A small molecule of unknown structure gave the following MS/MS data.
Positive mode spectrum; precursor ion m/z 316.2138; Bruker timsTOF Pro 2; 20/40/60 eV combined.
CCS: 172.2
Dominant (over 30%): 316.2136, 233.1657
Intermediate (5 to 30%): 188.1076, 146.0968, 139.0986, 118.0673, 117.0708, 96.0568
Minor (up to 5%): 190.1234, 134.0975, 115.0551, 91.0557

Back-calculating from [M+H]+, 316.2138 - 1.0073 yields a neutral mass of 315.2065 Da.
Considering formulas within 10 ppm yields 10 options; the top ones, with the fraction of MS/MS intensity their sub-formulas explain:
C14H26FN5O2 -1.7 ppm, 24%
C17H25N5O +1.9 ppm, 100%
C15H30N3O2P -3.3 ppm, 12%
C16H29NO5 +6.2 ppm, 58%
C14H29N5OS -8.7 ppm, 19%
Only C17H25N5O explains m/z 118.0673, assigning it to C8H8N+; C16H29NO5 does not.
Consensus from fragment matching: C17H25N5O (+1.9 ppm error, RDBE 8).
Proposed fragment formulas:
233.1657 C14H21N2O+, loss of C3H5N3
188.1076 C12H14NO+, loss of C5H12N4
139.0986 C6H11N4+, loss of C11H15NO
117.0708 C9H9+, loss of C8H17N5O
96.0568 C4H6N3+, loss of C13H20N2O
Best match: CN(Cc1nncn1C)CC1OCCN(C)C1c1ccccc1 [C17H25N5O]
